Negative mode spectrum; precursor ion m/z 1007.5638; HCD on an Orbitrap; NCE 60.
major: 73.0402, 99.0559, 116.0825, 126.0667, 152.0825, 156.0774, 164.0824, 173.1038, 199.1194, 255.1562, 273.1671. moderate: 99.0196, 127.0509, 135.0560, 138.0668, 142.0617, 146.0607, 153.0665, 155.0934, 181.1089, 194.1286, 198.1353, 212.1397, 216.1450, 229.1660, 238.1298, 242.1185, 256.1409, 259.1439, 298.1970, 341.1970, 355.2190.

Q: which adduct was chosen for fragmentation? [M+HCOO]-
Molecular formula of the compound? C43H74N14O11
What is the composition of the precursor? C44H75N14O13-
Q: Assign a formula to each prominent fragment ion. 199.1194 C8H15N4O2-; 164.0824 C8H10N3O-; 99.0559 C4H7N2O-
Degrees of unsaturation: 14
Give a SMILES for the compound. CC(C)CC1NC(=O)C(Cc2ccccc2)NC(=O)C(CCN)NC(=O)C(NC(=O)C(CCN)NC(=O)C(N)C(C)O)CCNC(=O)C(C(C)O)NC(=O)C(CCN)NC(=O)C(CCN)NC1=O
Q: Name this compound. PMBN
